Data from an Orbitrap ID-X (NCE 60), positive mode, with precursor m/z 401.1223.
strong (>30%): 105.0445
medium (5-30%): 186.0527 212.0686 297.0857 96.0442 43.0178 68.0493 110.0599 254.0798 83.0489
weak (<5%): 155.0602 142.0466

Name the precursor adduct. [M+H]+. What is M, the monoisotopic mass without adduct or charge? 400.1147. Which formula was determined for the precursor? C20H16F3N4O2+. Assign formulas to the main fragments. 297.0857 C14H12F3N2O2+, 254.0798 C13H11F3NO+, 212.0686 C11H9F3N+, 110.0599 C6H8NO+, 105.0445 C6H5N2+, 96.0442 C5H6NO+, 68.0493 C4H6N+, 43.0178 C2H3O+. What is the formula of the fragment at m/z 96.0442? C5H6NO+. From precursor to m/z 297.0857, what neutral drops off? C6H4N2. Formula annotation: C20H15F3N4O2. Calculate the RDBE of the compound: 14. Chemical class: Trifluoromethylbenzenes. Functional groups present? ketone; nitrile; urea; benzene ring; pyridine; trifluoromethyl. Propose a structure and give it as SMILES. CC(=O)C1=C(C)N(c2cccc(C(F)(F)F)c2)C(=O)NC1c1ccc(C#N)nc1.
